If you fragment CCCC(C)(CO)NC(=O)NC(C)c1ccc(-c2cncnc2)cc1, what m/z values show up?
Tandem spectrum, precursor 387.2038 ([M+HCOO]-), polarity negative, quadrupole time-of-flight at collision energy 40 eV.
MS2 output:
155.062/100 C10H7N2-
142.087/74 C7H12NO2-
224.084/18 C13H10N3O-
116.109/11 C6H14NO-
114.093/3 C6H12NO-
341.201/3 C19H25N4O2-
156.059/2
Collision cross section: 200.7
